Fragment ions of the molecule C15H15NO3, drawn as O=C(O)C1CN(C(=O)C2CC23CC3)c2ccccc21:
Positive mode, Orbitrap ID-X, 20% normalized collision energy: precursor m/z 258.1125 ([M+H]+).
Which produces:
258.1122 = 100% [C15H16NO3+]
230.1176 = 11% [C14H16NO2+]
212.1071 = 8% [C14H14NO+]
186.1277 = 4% [C13H16N+]
184.1121 = 12% [C13H14N+]
167.0730 = 3% [C12H9N+]
164.0706 = 2% [C9H10NO2+]
118.0650 = 9% [C8H8N+]
95.0490 = 48% [C6H7O+]
67.0541 = 20% [C5H7+]
